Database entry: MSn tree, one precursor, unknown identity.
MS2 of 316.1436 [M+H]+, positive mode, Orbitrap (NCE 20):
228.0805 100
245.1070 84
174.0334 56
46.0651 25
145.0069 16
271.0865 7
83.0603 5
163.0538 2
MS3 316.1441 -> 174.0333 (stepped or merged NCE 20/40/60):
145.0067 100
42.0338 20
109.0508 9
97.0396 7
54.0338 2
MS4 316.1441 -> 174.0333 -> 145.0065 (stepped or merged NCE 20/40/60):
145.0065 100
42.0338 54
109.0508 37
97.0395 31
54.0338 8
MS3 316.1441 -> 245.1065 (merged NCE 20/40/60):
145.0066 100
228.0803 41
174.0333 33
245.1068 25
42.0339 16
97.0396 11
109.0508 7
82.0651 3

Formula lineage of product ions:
C12H22N5O3S+ -(C7H14N2O)-> C5H8N3O2S+ -(CH3N)-> C4H5N2O2S+
C12H22N5O3S+ -(C3H5NO)-> C9H17N4O2S+
1. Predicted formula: C12H21N5O3S
2. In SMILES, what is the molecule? O=S(=O)(c1cnn(C)c1)N1CCC(NC(=O)NCC)CC1
